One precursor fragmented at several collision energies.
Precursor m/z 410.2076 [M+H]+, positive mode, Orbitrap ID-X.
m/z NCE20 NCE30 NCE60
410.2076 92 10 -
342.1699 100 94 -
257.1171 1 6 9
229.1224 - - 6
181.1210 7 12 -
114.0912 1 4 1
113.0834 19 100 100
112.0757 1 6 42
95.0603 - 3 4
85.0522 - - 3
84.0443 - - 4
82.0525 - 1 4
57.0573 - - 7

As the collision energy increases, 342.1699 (C20H24NO4+) gives way to 113.0834 (C6H11NO+) as the dominant ion.
1. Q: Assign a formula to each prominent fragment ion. 342.1699 C20H24NO4+; 181.1210 C9H15N3O+; 113.0834 C6H11NO+; 112.0757 C6H10NO+
2. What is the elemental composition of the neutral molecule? C23H27N3O4
3. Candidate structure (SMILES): Cc1c(OC(C)C(=O)NCCCn2ccnc2)ccc2c3c(c(=O)oc12)CCCC3
